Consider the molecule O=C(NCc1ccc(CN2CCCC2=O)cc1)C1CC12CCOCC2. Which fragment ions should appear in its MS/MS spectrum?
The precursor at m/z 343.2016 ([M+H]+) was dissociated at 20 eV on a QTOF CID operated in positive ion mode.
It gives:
m/z & I & label \\
93.071 & 5 & C7H9+ \\
139.076 & 6 & C8H11O2+ \\
188.108 & 100 & C12H14NO+ \\
205.134 & 5 & C12H17N2O+ \\
258.150 & 24 & C16H20NO2+ \\
343.203 & 28 & C20H27N2O3+ \\
